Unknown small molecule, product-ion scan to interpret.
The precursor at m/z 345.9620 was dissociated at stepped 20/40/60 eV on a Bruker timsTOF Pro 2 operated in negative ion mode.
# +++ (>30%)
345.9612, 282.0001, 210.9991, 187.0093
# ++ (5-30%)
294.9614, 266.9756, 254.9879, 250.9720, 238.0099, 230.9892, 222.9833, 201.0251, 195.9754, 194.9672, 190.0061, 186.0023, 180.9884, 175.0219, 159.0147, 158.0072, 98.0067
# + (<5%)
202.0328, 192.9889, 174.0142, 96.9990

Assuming [M-H]-, what neutral mass results? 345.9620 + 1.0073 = 346.9693 Da.
Accurate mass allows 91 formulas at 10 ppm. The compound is C12H10ClNO5S2 (+1.1 ppm, 8 rings plus double bonds).
Here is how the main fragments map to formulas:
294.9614 C11H5NO5S2-, loss of CH4Cl
222.9833 C7H8ClO4S-, loss of C5HNOS
98.0067 C4H4NS-, loss of C8H5ClO5S
96.9990 C4H3NS-, loss of C8H6ClO5S
Our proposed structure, c1(NS(=O)(=O)c2cc(OC)c(C(=O)O)cc2Cl)ccsc1, matches the formula C12H10ClNO5S2.
